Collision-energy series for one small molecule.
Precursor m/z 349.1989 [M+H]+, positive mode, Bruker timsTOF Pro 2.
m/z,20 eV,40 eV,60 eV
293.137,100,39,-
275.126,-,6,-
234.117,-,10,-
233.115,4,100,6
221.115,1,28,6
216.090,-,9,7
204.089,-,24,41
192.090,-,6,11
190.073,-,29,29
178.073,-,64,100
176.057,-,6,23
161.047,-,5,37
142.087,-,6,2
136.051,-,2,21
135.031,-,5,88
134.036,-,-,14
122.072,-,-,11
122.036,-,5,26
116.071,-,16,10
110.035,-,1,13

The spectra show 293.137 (C12H17N6O3+) as the strongest signal at low energy, with 178.073 (C7H8N5O+) taking its place at high energy.
- Identify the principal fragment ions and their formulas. 293.137 C12H17N6O3+; 233.115 C10H13N6O+; 221.115 C9H13N6O+; 204.089 C9H10N5O+; 192.090 C8H10N5O+; 190.073 C8H8N5O+; 178.073 C7H8N5O+; 176.057 C7H6N5O+
- Neutral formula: C16H24N6O3
- Compound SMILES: COCC(=O)N1CCN(c2nc3c(cnn3C(C)(C)C)c(=O)[nH]2)CC1
